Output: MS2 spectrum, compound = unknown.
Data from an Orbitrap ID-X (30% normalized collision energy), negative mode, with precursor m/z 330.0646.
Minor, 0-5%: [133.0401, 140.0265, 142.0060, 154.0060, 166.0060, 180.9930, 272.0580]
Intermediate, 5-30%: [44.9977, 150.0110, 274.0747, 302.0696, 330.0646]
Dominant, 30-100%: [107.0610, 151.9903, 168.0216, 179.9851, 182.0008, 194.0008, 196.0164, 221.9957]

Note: [M-H]- assumed; M = 330.0646 + 1.0073 = 331.0719 Da.
Taking C16H14ClN3O3 from the 36 candidates at 5 ppm (-1.5 ppm error, RDBE 11).
Interpretation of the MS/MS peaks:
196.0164 C9H7ClNO2-, loss of C7H6N2O
194.0008 C9H5ClNO2-, loss of C7H8N2O
182.0008 C8H5ClNO2-, loss of C8H8N2O
179.9851 C8H3ClNO2-, loss of C8H10N2O
168.0216 C8H7ClNO-, loss of C8H6N2O2
151.9903 C7H3ClNO-, loss of C9H10N2O2
107.0610 C6H7N2-, loss of C10H6ClNO3
Cleavage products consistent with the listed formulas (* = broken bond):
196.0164 *CN1C(=O)COc2ccc(Cl)cc21
194.0008 *CN1C(=O)COc2ccc(Cl)cc21
182.0008 *N1C(=O)COc2ccc(Cl)cc21
179.9851 *N1C(=O)COc2ccc(Cl)cc21
Result: 2-(6-chloro-3-oxo-2,3-dihydro-4H-1,4-benzoxazin-4-yl)-N-(4-methylpyridin-3-yl)acetamide | C16H14ClN3O3 | C1(=O)COc2ccc(Cl)cc2N1CC(=O)Nc1cnccc1C
